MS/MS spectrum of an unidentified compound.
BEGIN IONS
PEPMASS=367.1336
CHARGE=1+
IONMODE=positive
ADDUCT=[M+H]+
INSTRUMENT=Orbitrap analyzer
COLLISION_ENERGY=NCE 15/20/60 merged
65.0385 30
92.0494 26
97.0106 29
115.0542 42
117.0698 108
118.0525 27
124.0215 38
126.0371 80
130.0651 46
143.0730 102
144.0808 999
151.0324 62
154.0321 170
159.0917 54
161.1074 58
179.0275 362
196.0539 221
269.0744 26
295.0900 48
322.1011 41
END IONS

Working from [M+H]+: M = 367.1336 - 1.0073 = 366.1263 Da.
Only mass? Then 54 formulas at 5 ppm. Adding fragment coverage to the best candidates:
C12H17F3N6O4 0.0 ppm, 85%
C18H18N6OS +0.1 ppm, 100%
C10H20ClFN10S -0.7 ppm, 93%
C15H19FN6O2S -3.0 ppm, 100%
Tied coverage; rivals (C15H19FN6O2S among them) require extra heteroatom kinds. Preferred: C18H18N6OS, +0.1 ppm, RDBE 13.
So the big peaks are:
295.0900 C17H15N2OS+, loss of CH4N4
161.1074 C10H13N2+, loss of C8H6N4OS
159.0917 C10H11N2+, loss of C8H8N4OS
154.0321 C7H8NOS+, loss of C11H11N5
144.0808 C10H10N+, loss of C8H9N5OS
143.0730 C10H9N+, loss of C8H10N5OS
130.0651 C9H8N+, loss of C9H11N5OS; indolylmethyl (quinolinium)
126.0371 C6H8NS+, loss of C12H11N5O
115.0542 C9H7+, loss of C9H12N6OS
Substructures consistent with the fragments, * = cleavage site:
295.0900 *c1sc(C)c(C)c1C(=O)NCCc1c[nH]c2ccccc12
161.1074 *NCCc1c[nH]c2ccccc12
159.0917 *NCCc1c[nH]c2ccccc12
154.0321 *NC(=O)c1c(*)sc(C)c1C
Assigned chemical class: Indoles and derivatives / Indoles
Confirmed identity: N-[2-(1H-indol-3-yl)ethyl]-4,5-dimethyl-2-(1H-tetrazol-1-yl)thiophene-3-carboxamide, C18H18N6OS, Cc1sc(-n2cnnn2)c(C(=O)NCCc2c[nH]c3ccccc23)c1C
